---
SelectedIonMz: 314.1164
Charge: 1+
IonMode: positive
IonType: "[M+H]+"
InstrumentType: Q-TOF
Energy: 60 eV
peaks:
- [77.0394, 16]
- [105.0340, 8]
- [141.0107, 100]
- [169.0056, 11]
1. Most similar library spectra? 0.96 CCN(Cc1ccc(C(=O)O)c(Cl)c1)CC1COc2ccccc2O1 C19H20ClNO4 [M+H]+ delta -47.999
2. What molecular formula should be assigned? C15H20ClNO4
3. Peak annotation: 169.0056 C8H6ClO2+; 141.0107 C7H6ClO+; 105.0340 C7H5O+; 77.0394 C6H5+
4. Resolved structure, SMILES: COCC1(C)CN(Cc2ccc(C(=O)O)c(Cl)c2)CCO1
